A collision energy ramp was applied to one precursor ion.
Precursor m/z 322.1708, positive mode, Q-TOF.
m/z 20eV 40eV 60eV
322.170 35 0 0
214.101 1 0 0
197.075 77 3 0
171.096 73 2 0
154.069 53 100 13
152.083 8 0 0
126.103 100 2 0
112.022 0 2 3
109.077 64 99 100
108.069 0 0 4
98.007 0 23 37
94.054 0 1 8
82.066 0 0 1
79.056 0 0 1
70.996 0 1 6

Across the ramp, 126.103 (C6H12N3+) is the base peak at the low end and 109.077 (C6H9N2+) at the high end.
{"adduct": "[M+H]+", "fragments": "197.075 C9H13N2OS+; 171.096 C8H15N2S+; 154.069 C8H12NS+; 126.103 C6H12N3+; 109.077 C6H9N2+; 98.007 C4H4NS+", "formula": "C15H23N5OS", "smiles": "CCc1cc(CNC(=O)NCc2csc(C(C)(C)C)n2)[nH]n1"}
